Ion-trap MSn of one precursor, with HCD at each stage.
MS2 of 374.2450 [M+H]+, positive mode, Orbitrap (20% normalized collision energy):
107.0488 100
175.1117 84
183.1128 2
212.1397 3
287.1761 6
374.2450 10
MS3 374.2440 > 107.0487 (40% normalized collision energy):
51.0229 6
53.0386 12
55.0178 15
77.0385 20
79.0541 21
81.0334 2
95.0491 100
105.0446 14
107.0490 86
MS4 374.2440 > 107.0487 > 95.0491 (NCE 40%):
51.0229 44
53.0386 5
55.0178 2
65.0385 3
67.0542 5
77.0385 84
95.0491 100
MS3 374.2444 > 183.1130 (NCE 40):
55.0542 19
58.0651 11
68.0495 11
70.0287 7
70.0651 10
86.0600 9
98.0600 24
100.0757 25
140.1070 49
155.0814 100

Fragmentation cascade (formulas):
C21H32N3O3+ -(C14H25N3O2)-> C7H7O+ -(C)-> C6H7O+
C21H32N3O3+ -(C12H17NO)-> C9H15N2O2+
FORMULA: C21H31N3O3
SMILES: c1cc(CNC(=O)N2CCC(N3CCOCC3)C2)ccc1OC1CCCC1
